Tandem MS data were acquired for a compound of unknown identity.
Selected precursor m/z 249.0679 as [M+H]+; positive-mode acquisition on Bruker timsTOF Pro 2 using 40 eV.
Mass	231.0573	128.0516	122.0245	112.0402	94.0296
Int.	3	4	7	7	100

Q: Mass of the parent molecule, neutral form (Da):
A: 248.0597
Q: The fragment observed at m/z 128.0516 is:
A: C6H7FNO+
Q: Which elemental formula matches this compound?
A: C12H9FN2O3
Q: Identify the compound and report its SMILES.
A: O=C(Nc1cccc(O)c1F)c1ncccc1O
